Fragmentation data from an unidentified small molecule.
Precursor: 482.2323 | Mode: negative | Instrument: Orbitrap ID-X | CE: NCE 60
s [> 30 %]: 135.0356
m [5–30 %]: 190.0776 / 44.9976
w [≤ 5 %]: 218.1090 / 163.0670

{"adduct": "[M+HCOO]-", "formula": "C23H28FN7O", "smiles": "CC(C)(C)c1ccc(NC(=O)N2CCN(Cc3nnnn3-c3ccc(F)cc3)CC2)cc1"}
